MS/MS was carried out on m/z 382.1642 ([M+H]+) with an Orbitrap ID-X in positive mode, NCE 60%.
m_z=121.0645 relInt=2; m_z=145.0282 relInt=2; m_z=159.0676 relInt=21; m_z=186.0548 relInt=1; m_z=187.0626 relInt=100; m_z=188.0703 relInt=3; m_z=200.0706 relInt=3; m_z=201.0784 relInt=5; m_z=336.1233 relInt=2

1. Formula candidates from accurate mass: C15H26ClF2N5S (+1.0 ppm), C11H27F3N5O2PS (-1.6 ppm), C22H23NO5 (-1.8 ppm), C19H24FNO6 (-4.8 ppm); 43 CHNOPSFCl formulas within 5 ppm
2. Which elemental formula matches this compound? C22H23NO5
3. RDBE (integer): 12
4. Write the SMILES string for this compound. CCOCCn1ccc2c(OCC(=O)c3ccc(OC)cc3)cccc2c1=O
